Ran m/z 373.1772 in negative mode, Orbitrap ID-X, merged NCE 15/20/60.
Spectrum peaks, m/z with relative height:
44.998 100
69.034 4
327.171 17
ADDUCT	[M+HCOO]-
CANDIDATE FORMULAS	C19H24N2O3 (+0.9 ppm), C15H28F3O2P (+3.3 ppm), C9H25FN8O2S (-4.6 ppm); 20 CHNOPSFCl formulas within 5 ppm
FORMULA	C19H24N2O3
FRAGMENTS	327.171 C19H23N2O3-; 69.034 C4H5O-
SMILES	Cc1noc(C)c1CC(=O)NCC1(c2ccccc2)CCOCC1
